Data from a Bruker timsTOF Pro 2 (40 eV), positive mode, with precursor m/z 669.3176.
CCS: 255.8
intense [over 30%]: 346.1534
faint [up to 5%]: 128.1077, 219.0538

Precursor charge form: [2M+Na]+. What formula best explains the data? C19H21N3O2. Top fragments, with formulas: 346.1534 C19H21N3NaO2+; 128.1077 C7H14NO+. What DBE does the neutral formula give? 11. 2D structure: CC1CN(C(C)c2nnc(-c3ccc4ccccc4c3)o2)CC1O. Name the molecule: 4-methyl-1-{1-[5-(naphthalen-2-yl)-1,3,4-oxadiazol-2-yl]ethyl}pyrrolidin-3-ol.
